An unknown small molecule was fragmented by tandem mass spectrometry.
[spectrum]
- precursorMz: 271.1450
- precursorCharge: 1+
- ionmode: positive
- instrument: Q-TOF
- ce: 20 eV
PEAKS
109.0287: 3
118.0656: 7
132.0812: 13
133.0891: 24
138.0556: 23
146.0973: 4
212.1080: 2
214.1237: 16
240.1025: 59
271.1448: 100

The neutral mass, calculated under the [M+H]+ assumption, is 271.1450 - 1.0073 = 270.1377 Da.
A 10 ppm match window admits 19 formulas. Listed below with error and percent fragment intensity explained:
C8H20ClFN6O +2.3 ppm, 93%
C16H18N2O2 +3.3 ppm, 100%
C11H19ClN6 +6.5 ppm, 83%
Formula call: C16H18N2O2 | +3.3 ppm | RDBE 9
Going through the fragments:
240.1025 C15H14NO2+, loss of methylamine (CH5N)
214.1237 C14H16NO+, loss of C2H3NO
146.0973 C10H12N+, loss of C6H7NO2
138.0556 C7H8NO2+, loss of C9H11N
133.0891 C9H11N+, loss of C7H8NO2
132.0812 C9H10N+, loss of C7H9NO2
118.0656 C8H8N+, loss of C8H11NO2
Pretty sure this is N-methyl-3-[(2-methyl-2,3-dihydro-1H-indol-1-yl)methyl]furan-2-carboxamide, C16H18N2O2, SMILES CNC(=O)c1occc1CN1c2ccccc2CC1C.
